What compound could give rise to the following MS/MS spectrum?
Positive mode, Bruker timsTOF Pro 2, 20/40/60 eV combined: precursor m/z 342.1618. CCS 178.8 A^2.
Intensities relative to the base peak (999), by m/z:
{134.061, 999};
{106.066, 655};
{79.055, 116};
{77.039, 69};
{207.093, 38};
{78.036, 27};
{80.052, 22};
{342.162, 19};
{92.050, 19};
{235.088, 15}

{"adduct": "[M+H]+", "precursor_ion": "C19H21FN3O2+", "formula": "C19H20FN3O2", "rdbe": "11", "smiles": "C1CN(c2ccccc2F)C(=O)C1N(C)C(=O)c1cccn1C1CC1"}
